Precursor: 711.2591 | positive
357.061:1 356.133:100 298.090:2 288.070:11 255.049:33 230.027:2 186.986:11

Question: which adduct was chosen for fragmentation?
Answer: [2M+H]+
Question: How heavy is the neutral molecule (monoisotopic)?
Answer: 355.1254
Question: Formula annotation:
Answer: C17H22FNO4S
Question: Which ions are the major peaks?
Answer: 356.133 C17H23FNO4S+, 255.049 C12H12FO3S+, 186.986 C7H4FO3S+
Question: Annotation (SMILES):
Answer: CC1COCCN1C(=O)c1cc(S(=O)(=O)C2CCCC2)ccc1F
Question: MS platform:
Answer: Bruker timsTOF Pro 2
Question: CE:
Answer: 20/40/60 eV combined
Question: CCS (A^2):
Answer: 247.8
